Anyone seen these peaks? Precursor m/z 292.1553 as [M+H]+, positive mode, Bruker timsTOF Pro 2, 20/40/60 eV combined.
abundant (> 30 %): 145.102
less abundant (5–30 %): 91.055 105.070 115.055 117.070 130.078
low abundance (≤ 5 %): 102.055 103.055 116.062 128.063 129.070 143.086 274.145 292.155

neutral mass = 291.1471
precursor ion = C16H22NO4+
fragments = 145.102 C11H13+, 143.086 C11H11+, 130.078 C10H10+, 117.070 C9H9+, 116.062 C9H8+, 115.055 C9H7+, 105.070 C8H9+, 91.055 C7H7+
diagnostic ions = 91.055 = benzyl/tropylium
formula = C16H21NO4
rdbe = 7
groups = ester, amide, alcohol, methoxy, benzene ring
smiles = COC(=O)C(CO)NC(=O)C1(C)CCc2ccccc2C1
